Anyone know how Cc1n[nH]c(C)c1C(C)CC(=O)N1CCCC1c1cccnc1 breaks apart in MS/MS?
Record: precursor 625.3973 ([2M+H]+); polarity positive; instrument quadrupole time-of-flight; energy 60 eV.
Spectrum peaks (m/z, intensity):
80.0506: 6 | 106.0659: 5 | 123.0918: 73 | 124.0888: 4 | 139.0878: 5 |
147.0914: 4 | 149.1078: 37 | 175.0869: 8 | 182.1290: 49 | 191.1172: 15 |
217.1327: 5 | 313.2039: 100
CCS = 244.5
